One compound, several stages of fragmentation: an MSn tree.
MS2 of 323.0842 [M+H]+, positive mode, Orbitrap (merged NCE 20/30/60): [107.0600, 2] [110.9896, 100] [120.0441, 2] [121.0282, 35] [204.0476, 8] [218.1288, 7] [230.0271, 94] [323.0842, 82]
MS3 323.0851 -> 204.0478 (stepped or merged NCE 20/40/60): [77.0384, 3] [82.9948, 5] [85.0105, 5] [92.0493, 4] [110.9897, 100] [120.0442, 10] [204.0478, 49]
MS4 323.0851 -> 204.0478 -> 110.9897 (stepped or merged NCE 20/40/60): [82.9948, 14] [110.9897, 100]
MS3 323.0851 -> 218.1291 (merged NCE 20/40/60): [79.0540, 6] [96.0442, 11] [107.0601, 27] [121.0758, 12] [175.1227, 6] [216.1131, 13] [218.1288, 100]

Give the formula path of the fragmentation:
C18H15N2O2S+ -(C7H5NO)-> C11H10NOS+ -(C6H7N)-> C5H3OS+
Give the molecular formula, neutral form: C18H14N2O2S
Assigned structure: O=C(Nc1ccccc1)c1ccc(NC(=O)c2cccs2)cc1
